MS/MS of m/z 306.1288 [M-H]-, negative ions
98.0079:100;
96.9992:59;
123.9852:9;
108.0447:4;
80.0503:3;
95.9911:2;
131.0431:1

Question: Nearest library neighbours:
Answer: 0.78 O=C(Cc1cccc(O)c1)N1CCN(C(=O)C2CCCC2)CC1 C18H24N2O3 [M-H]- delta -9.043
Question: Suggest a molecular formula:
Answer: C15H21N3O2S
Question: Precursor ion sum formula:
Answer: C15H20N3O2S-
Question: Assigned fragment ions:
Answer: 123.9852 C5H2NOS-; 108.0447 C6H6NO-; 98.0079 C4H4NS-; 96.9992 C4H3NS-
Question: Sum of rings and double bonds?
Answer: 7
Question: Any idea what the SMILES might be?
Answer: O=C(Nc1ccsc1)C1CCN(C(=O)N2CCCC2)CC1
Question: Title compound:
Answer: 1-(pyrrolidine-1-carbonyl)-N-(thiophen-3-yl)piperidine-4-carboxamide
Question: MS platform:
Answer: Bruker timsTOF Pro 2
Question: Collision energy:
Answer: 60 eV
Question: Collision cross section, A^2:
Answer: 181.2
